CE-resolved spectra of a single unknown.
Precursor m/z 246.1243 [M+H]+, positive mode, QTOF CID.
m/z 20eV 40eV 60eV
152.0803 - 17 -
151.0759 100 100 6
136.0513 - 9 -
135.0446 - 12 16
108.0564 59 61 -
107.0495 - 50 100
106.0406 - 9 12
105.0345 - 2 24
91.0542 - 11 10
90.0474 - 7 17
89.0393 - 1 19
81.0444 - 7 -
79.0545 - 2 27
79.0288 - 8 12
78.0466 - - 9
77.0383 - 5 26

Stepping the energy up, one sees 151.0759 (C9H11O2+) lose its lead to 107.0495 (C7H7O+).
Question: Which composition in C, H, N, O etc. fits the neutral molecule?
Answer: C13H15N3O2
Question: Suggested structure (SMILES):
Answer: COc1ccc(CNc2ncccn2)cc1OC
